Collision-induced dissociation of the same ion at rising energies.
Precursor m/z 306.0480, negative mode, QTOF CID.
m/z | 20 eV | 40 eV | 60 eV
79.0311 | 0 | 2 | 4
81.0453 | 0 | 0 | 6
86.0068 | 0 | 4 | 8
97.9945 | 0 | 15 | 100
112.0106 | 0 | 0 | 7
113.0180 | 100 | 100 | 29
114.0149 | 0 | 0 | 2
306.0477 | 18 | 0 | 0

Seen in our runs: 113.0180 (C4H5N2S-) tops the low-energy scan, 97.9945 (C3H2N2S-) tops the high-energy scan.
ADDUCT: [M-H]-
FRAGMENTS: 113.0180 C4H5N2S-; 97.9945 C3H2N2S-
FORMULA: C14H14ClN3OS
SMILES: Cc1cnc(NC(=O)NC2CCc3cc(Cl)ccc32)s1
